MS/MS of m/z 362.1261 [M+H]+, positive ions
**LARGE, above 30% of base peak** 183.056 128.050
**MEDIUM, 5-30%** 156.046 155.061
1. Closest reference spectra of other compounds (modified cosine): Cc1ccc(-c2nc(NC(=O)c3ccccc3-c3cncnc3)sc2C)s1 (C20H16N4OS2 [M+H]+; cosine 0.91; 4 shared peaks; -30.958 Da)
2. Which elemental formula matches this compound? C19H15N5O3
3. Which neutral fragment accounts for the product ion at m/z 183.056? C8H9N3O2
4. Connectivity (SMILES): O=C(OCCn1nc2ccccn2c1=O)c1ccccc1-c1cncnc1
5. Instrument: Bruker timsTOF Pro 2
6. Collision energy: 40 eV
